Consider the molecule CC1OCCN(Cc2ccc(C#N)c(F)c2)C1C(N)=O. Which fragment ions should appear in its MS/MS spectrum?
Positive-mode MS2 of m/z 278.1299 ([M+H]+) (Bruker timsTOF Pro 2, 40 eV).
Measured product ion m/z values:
107.030[8] C7H4F+
134.041[100] C8H5FN+
233.109[14] C13H14FN2O+
Ion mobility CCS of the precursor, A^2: 165.4
